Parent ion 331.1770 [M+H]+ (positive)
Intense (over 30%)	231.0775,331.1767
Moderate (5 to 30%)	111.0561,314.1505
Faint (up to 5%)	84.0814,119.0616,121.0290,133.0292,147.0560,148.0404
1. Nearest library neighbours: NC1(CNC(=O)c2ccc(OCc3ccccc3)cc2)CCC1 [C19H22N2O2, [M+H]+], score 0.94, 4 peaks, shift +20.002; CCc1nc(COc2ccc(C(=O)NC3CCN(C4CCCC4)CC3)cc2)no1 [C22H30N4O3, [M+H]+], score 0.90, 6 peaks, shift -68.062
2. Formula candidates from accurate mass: C17H22N4O3 (+1.6 ppm), C13H26F3N2O2P (+4.0 ppm), C13H28ClFN2O4 (-7.4 ppm), C14H26N4O3S (-8.6 ppm), C12H20F2N8O (-9.4 ppm); 39 CHNOPSFCl formulas within 10 ppm
3. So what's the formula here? C17H22N4O3
4. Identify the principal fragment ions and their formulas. 314.1505 C17H20N3O3+; 231.0775 C12H11N2O3+; 111.0561 C5H7N2O+; 84.0814 C5H10N+
5. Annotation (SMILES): CCc1nc(COc2ccc(C(=O)NCC3CCCN3)cc2)no1
6. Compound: 4-[(5-ethyl-1,2,4-oxadiazol-3-yl)methoxy]-N-[(pyrrolidin-2-yl)methyl]benzamide
7. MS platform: Bruker timsTOF Pro 2
8. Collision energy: stepped 20/40/60 eV
9. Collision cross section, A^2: 192.3
